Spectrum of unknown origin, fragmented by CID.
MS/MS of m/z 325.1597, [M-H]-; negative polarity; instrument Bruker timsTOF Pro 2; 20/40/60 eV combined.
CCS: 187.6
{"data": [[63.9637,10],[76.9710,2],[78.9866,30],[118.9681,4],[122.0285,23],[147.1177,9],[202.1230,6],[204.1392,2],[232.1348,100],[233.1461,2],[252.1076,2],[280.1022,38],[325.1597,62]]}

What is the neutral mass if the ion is [M-H]-? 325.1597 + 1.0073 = 326.1670 Da.
38 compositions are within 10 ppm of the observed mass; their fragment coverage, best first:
C16H26N2O3S +1.7 ppm, 100%
C10H27N6O2PS +4.9 ppm, 98%
C9H23FN8O2S +6.5 ppm, 98%
No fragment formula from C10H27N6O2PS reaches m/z 118.9681, yet C16H26N2O3S explains it as C2HNO3S-.
The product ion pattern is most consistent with C16H26N2O3S (mass error +1.7 ppm, RDBE 5).
Main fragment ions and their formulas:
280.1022 C14H18NO3S-, loss of dimethylamine or ethylamine (C2H7N)
202.1230 C13H16NO-, loss of C3H9NO2S
147.1177 C11H15-, loss of C5H10N2O3S
122.0285 C3H8NO2S-, loss of C13H17NO
118.9681 C2HNO3S-, loss of C14H24N
78.9866 CH3O2S-, loss of C15H22N2O
63.9637 O2S-, loss of C16H25N2O
Final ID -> CN(C)S(=O)(=O)CC(=O)NCCc1ccc(C(C)(C)C)cc1 | C16H26N2O3S
